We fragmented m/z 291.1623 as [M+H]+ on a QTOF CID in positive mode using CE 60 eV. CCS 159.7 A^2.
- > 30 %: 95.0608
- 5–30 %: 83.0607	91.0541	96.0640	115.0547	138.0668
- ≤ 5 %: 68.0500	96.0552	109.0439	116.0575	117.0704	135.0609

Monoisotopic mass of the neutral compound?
290.1543
What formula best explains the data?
C15H19FN4O
Contained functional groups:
urea, benzene ring, pyrazole, aryl fluoride
SMILES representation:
n1cc(CNC(=O)NCCc2ccc(F)cc2C)cn1C
Putative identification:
1-[2-(4-fluoro-2-methylphenyl)ethyl]-3-[(1-methyl-1H-pyrazol-4-yl)methyl]urea
